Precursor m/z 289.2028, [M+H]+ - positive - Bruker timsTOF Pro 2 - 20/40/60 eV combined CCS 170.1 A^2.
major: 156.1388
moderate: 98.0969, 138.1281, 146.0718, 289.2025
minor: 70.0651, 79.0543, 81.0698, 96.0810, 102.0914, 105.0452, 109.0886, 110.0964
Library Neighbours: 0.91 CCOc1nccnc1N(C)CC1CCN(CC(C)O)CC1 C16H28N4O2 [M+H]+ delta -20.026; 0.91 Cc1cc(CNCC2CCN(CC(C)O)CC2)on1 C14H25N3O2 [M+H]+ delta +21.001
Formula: C16H24N4O
Groups: alcohol, tertiary amine, nitrile, pyridine, piperidine
Smiles: CC(O)CN1CCC(CN(C)c2ncccc2C#N)CC1
